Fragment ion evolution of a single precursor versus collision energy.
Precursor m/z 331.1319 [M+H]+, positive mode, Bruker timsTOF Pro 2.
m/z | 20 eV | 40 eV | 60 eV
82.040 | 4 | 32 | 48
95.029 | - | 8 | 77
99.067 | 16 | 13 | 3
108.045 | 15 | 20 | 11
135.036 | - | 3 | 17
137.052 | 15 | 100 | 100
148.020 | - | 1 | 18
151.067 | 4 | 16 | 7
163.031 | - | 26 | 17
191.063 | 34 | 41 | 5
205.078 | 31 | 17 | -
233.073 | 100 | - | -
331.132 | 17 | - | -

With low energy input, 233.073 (C12H10FN2O2+) is the prominent product ion; with high energy input, 137.052 (C7H6FN2+) is.
{"formula": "C15H15FN6O2", "smiles": "O=C(CCCc1nc(-c2ccc(F)cc2)no1)NCc1c[nH]nn1"}
